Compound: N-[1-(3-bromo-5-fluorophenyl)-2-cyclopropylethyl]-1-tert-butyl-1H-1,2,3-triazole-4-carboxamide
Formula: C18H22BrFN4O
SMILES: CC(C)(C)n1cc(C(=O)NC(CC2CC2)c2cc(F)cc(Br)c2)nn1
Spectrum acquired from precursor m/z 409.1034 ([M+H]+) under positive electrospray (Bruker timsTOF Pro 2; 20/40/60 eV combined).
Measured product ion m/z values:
113.047   91%, 135.048   39%, 147.061   100%, 162.084   62%, 186.956   86%, 201.967   60%, 296.979   74%, 353.042   88%
CCS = 196.5
